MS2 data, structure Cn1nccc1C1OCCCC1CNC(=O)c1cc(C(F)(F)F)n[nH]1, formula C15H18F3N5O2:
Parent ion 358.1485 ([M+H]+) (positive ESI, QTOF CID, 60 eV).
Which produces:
Product m/z	163.0120	95.0605	143.0058	167.1184	121.0764	87.0042	114.9994	122.0837	94.0653	133.0762	106.0655	135.0919
rel. int.	100	33	25	22	18	15	12	12	12	10	8	7
annotation	C5H2F3N2O+	C5H7N2+	-	C9H15N2O+	C7H9N2+	-	-	-	C6H8N+	C8H9N2+	C7H8N+	C8H11N2+
Collision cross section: 180.8
